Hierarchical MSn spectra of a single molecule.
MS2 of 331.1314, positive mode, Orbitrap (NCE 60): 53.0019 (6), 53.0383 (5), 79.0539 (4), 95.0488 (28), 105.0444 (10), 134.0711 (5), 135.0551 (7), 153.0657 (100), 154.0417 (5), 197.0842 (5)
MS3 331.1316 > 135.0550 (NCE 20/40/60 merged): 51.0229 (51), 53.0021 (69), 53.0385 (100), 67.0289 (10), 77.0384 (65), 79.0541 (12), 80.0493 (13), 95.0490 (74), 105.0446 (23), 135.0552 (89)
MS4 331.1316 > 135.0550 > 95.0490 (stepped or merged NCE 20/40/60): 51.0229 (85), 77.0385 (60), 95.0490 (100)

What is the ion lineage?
C17H20ClN4O+ -(C10H13ClN2)-> C7H7N2O+ -(CN2)-> C6H7O+
{"adduct": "[M+H]+", "formula": "C17H19ClN4O", "smiles": "O=C(c1cc(C2CC2)[nH]n1)N1CCN(c2ccc(Cl)cc2)CC1", "name": "1-(4-CHLOROPHENYL)-4-(3-CYCLOPROPYL-1H-PYRAZOLE-5-CARBONYL)PIPERAZINE"}
